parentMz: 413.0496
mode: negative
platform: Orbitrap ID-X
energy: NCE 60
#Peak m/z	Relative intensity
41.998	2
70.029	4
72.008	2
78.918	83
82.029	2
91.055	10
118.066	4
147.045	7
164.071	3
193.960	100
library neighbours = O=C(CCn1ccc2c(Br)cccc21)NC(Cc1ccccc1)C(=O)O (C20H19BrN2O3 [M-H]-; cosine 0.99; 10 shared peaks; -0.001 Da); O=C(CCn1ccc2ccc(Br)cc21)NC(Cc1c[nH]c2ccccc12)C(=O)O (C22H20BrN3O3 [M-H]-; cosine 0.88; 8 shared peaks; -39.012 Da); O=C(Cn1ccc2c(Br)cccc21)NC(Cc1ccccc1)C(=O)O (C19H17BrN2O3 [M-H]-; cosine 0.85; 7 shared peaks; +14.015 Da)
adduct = [M-H]-
neutral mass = 414.0579
formula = C20H19BrN2O3
smiles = O=C(CCn1ccc2ccc(Br)cc21)NC(Cc1ccccc1)C(=O)O
